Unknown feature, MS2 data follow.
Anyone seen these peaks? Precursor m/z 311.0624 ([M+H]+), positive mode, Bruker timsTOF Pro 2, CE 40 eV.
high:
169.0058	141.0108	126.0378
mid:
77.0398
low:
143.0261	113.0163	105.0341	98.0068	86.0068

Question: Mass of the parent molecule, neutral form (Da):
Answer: 310.0543
Question: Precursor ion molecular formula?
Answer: C14H16ClN2O2S+
Question: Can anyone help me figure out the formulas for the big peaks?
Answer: 169.0058 C8H6ClO2+, 141.0108 C7H6ClO+, 126.0378 C6H8NS+, 77.0398 C6H5+
Question: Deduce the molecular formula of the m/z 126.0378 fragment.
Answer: C6H8NS+
Question: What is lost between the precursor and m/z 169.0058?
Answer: C6H10N2S
Question: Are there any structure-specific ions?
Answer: 105.0341 = benzoyl, 77.0398 = phenyl
Question: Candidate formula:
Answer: C14H15ClN2O2S
Question: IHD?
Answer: 8
Question: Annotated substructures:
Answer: amide, phenol, benzene ring, thiazole, aryl chloride
Question: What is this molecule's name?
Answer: 5-chloro-4-hydroxy-2-methyl-N-[2-(1,3-thiazol-2-yl)propan-2-yl]benzamide
Question: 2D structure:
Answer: Cc1cc(O)c(Cl)cc1C(=O)NC(C)(C)c1nccs1
